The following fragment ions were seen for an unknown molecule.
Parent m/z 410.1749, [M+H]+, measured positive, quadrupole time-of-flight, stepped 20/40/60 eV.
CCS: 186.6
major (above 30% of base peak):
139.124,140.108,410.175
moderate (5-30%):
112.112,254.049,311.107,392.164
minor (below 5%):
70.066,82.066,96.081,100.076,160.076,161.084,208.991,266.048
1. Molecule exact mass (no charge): 409.1671
2. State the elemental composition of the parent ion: C19H28N3O5S+
3. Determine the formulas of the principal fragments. 392.164 C19H26N3O4S+; 311.107 C14H19N2O4S+; 254.049 C11H12NO4S+; 140.108 C8H14NO+; 139.124 C8H15N2+; 112.112 C7H14N+
4. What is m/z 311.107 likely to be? C14H19N2O4S+
5. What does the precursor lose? H2O (water) to 392.164
6. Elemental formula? C19H27N3O5S
7. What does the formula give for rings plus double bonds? 8
8. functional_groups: amide; lactam; benzene ring
9. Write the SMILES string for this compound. CC(CNC(=O)c1ccc(S(=O)(=O)CC(=O)N(C)C)cc1)N1CCCCC1=O
